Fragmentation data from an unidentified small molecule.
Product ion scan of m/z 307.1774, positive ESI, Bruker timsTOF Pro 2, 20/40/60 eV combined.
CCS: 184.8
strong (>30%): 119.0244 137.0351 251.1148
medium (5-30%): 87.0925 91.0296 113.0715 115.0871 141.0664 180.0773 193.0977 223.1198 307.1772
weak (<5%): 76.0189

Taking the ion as [M+H]+, the neutral mass is 307.1774 - 1.0073 = 306.1701 Da.
Within 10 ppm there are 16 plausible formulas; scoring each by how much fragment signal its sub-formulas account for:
C15H22N4O3 +3.0 ppm, 94%
C13H24F2N4S +3.8 ppm, 25%
C15H30O2S2 +4.6 ppm, 26%
C9H23N8O2P +6.4 ppm, 14%
The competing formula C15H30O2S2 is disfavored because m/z 137.0351, explained by C15H22N4O3 as C6H5N2O2+, is not a subformula ion of it.
On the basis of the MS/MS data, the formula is C15H22N4O3 (+3.0 ppm; 7 rings and double bonds).
Here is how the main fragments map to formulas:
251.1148 C11H15N4O3+, loss of butene (C4H8)
193.0977 C10H13N2O2+, loss of C5H10N2O
180.0773 C8H10N3O2+, loss of C7H13NO
141.0664 C6H9N2O2+, loss of C9H14N2O
137.0351 C6H5N2O2+, loss of C9H18N2O
119.0244 C6H3N2O+, loss of C9H20N2O2
115.0871 C5H11N2O+, loss of C10H12N2O2
113.0715 C5H9N2O+, loss of C10H14N2O2
87.0925 C4H11N2+, loss of C11H12N2O3
These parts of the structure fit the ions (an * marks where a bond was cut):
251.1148 *Oc1ccc(NC(=O)N2CCNC(=O)C2C)cn1
193.0977 *C(=O)Nc1ccc(OCC(C)C)nc1
141.0664 *C(=O)N1CCNC(=O)C1C
137.0351 *Oc1ccc(NC(*)=O)cn1
The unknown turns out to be 2-methyl-N-[6-(2-methylpropoxy)pyridin-3-yl]-3-oxopiperazine-1-carboxamide; its formula is C15H22N4O3 and its SMILES is CC(C)COc1ccc(NC(=O)N2CCNC(=O)C2C)cn1.
